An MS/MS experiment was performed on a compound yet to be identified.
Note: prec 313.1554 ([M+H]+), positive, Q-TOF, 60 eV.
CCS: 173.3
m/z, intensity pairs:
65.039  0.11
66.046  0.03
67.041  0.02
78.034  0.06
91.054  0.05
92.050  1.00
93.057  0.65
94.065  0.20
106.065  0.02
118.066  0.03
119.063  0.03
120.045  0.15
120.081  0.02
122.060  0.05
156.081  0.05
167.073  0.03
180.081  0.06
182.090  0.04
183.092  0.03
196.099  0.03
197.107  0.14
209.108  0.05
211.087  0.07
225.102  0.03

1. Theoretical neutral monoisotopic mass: 312.1474
2. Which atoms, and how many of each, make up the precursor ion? C18H21N2O3+
3. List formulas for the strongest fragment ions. 211.087 C13H11N2O+, 197.107 C13H13N2+, 156.081 C11H10N+, 120.045 C7H6NO+, 94.065 C6H8N+, 93.057 C6H7N+, 92.050 C6H6N+, 78.034 C5H4N+
4. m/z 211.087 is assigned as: C13H11N2O+
5. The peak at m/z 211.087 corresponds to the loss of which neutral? C5H10O2
6. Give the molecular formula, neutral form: C18H20N2O3
7. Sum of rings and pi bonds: 10
8. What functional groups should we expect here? ester, amide, methoxy, benzene ring, pyridine
9. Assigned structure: COC(=O)CCN(C(=O)c1ccc(C)nc1)c1ccccc1C
10. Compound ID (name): methyl 3-[N-(2-methylphenyl)-1-(6-methylpyridin-3-yl)formamido]propanoate
